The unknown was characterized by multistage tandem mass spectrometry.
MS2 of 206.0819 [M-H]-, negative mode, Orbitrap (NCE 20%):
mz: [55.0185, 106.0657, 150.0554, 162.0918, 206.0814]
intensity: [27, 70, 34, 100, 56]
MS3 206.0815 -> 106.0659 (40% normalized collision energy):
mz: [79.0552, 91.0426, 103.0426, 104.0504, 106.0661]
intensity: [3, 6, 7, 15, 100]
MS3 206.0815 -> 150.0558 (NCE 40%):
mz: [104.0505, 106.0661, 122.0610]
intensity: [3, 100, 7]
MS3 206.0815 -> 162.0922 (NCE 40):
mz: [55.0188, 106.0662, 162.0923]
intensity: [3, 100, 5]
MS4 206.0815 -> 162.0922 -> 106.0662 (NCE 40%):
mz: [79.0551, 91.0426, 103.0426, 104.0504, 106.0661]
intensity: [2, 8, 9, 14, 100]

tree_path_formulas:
C11H12NO3- -(C4H4O3)-> C7H8N-
C11H12NO3- -(C3H4O)-> C8H8NO2-
C11H12NO3- -(CO2)-> C10H12NO- -(C3H4O)-> C7H8N-
Proposed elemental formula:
C11H13NO3
Enter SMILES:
CCC(=O)Nc1ccc(C)cc1C(=O)O
